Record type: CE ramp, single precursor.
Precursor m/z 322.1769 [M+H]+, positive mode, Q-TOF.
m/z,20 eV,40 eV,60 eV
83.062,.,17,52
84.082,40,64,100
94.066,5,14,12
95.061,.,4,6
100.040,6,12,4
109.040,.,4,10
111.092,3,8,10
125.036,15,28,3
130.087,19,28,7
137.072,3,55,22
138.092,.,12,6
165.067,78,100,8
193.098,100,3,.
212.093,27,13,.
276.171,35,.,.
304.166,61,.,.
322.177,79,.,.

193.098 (C10H13N2O2+) dominates at low energy and 84.082 (C5H10N+) at high energy.
Main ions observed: 304.166 C16H22N3O3+; 276.171 C15H22N3O2+; 193.098 C10H13N2O2+; 165.067 C8H9N2O2+; 138.092 C8H12NO+; 137.072 C7H9N2O+; 130.087 C6H12NO2+; 125.036 C5H5N2O2+
Based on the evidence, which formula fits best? C16H23N3O4
Give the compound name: (2R)-1-[3-(3-cyclopentyl-1,2,4-oxadiazol-5-yl)propanoyl]piperidine-2-carboxylic acid
What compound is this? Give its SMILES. C(=O)(O)C1CCCCN1C(=O)CCc1nc(C2CCCC2)no1
